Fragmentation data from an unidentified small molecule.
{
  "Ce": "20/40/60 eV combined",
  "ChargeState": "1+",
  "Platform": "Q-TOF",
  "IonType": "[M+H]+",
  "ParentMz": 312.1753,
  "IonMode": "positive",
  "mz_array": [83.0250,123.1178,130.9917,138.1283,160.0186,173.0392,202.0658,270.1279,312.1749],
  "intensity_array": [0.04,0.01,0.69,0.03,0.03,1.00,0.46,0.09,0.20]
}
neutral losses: C3H6 (propene) to 270.1279
formula: C15H25N3O2S
groups: sulfonamide; pyrazole
smiles: CC(C)n1cc(S(=O)(=O)N2CC=C(C(C)(C)C)CC2)cn1
